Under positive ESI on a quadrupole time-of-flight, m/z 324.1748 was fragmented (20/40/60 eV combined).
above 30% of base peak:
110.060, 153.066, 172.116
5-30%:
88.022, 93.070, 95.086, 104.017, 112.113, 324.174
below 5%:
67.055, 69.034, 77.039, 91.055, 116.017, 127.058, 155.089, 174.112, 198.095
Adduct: [M+H]+
Neutral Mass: 323.1667
Precursor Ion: C16H26N3O2S+
Fragments: 172.116 C9H18NS+, 153.066 C7H9N2O2+, 110.060 C6H8NO+, 104.017 C3H6NOS+, 95.086 C7H11+
Formula: C16H25N3O2S
Rdbe: 6
Groups: urea; thioether
Smiles: Cc1nc(CNC(=O)N2CCSC3(CCCCC3)C2)oc1C
